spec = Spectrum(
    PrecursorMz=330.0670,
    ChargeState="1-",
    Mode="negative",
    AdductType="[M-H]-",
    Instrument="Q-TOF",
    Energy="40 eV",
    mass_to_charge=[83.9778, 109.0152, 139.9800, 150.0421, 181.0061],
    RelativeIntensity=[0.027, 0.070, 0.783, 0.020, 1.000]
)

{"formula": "C14H13N5O3S", "smiles": "COC(=O)c1ccc(CSc2nnc3nc(O)c(C)nn23)cc1"}
